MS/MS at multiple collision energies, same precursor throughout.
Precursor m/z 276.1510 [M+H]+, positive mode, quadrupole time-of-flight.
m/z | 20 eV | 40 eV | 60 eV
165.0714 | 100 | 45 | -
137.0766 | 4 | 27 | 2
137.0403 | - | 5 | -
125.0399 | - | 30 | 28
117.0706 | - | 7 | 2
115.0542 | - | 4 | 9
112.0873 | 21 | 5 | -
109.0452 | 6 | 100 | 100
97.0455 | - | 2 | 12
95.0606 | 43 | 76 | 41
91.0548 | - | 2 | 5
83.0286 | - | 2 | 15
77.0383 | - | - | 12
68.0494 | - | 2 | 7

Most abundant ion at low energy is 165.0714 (C10H10FO+); at high energy it is 109.0452 (C7H6F+).
FORMULA: C15H18FN3O
SMILES: Cc1n[nH]cc1CNC1CCCOc2ccc(F)cc21
NAME: 7-fluoro-N-[(3-methyl-1H-pyrazol-4-yl)methyl]-2,3,4,5-tetrahydro-1-benzoxepin-5-amine
